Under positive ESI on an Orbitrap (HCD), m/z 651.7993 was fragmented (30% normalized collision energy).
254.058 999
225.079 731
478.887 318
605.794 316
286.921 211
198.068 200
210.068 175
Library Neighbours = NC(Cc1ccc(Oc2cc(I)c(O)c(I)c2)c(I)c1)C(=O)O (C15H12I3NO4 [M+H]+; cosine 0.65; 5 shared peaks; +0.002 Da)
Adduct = [M+H]+
Formula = C15H12I3NO4
Class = Organic acids and derivatives > Carboxylic acids and derivatives > Amino acids, peptides, and analogues
Name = liothyronine
Smiles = NC(Cc1cc(I)c(Oc2ccc(O)c(I)c2)c(I)c1)C(=O)O
Reported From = Homo sapiens
